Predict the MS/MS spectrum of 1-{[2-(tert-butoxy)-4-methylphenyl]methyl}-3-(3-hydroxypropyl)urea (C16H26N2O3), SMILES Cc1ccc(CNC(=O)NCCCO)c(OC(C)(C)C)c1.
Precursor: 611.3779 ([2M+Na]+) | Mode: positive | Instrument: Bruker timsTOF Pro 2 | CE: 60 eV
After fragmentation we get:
[261.1213,1000] <C12H18N2NaO3+>, [141.0641,449] <C4H10N2NaO2+>, [143.0471,209] <C8H8NaO+>, [317.1830,157] <C16H26N2NaO3+>, [160.0742,38] <C8H11NNaO+>, [98.0577,31] <C3H9NNaO+>
